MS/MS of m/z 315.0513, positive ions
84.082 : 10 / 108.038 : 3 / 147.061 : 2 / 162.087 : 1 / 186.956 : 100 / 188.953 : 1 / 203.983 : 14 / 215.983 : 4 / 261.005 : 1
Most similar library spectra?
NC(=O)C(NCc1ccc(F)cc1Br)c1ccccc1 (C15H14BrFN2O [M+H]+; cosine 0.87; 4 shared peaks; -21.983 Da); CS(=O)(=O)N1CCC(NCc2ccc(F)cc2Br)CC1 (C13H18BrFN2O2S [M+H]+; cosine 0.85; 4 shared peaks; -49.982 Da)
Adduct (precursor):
[M+H]+
How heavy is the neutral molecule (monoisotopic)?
314.0430
What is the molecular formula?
C13H16BrFN2O
Proposed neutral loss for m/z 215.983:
C5H9NO
List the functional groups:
amide, secondary amine, benzene ring, aryl fluoride, aryl bromide
Propose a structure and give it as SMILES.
O=C(CNCC1CC1)NCc1cc(F)cc(Br)c1
Which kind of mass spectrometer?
Bruker timsTOF Pro 2
Collision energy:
40 eV
Collision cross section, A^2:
173.0
